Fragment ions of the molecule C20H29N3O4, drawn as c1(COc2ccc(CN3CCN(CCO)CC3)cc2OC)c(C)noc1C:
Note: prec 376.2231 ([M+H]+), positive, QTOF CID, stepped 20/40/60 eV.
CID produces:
pic 68.050 / 14 "C4H6N+", pic 94.042 / 3, pic 110.060 / 32 "C6H8NO+", pic 122.036 / 7, pic 131.118 / 2 "C6H15N2O+", pic 137.060 / 100 "C8H9O2+", pic 240.171 / 3, pic 246.113 / 14 "C14H16NO3+", pic 376.224 / 25 "C20H30N3O4+"
CCS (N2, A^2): 178.9
